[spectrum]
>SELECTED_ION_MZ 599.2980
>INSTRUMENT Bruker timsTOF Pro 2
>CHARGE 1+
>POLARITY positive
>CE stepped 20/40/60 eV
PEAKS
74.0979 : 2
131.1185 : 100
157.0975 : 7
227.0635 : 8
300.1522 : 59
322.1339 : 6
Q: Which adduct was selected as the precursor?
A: [2M+H]+
Q: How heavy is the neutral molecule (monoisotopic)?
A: 299.1445
Q: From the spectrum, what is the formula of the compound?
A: C14H19F2N3O2
Q: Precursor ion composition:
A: C28H39F4N6O4+
Q: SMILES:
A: CC(C)CNC(=O)CNC(=O)NCc1cc(F)ccc1F
Q: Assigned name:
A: 2-({[(2,5-difluorophenyl)methyl]carbamoyl}amino)-N-(2-methylpropyl)acetamide
